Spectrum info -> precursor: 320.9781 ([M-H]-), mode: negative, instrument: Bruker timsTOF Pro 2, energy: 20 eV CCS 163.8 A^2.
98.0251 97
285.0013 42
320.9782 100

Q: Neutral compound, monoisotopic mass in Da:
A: 321.9849
Q: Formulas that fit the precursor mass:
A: C9H3FN8OS2 (-0.5 ppm), C10H9Cl2FN4OS (-1.4 ppm), C10H11ClN2O4S2 (+1.6 ppm), C10H4FN6O2PS (+4.9 ppm), C10H11ClF4OS2 (-6.9 ppm); 98 CHNOPSFCl formulas within 10 ppm
Q: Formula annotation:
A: C10H11ClN2O4S2
Q: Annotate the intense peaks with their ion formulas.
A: 285.0013 C10H9N2O4S2-, 98.0251 C4H4NO2-
Q: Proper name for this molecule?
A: 5-chloro-N-[2-(2,5-dioxopyrrolidin-1-yl)ethyl]thiophene-2-sulfonamide
Q: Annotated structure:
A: O=C1CCC(=O)N1CCNS(=O)(=O)c1ccc(Cl)s1
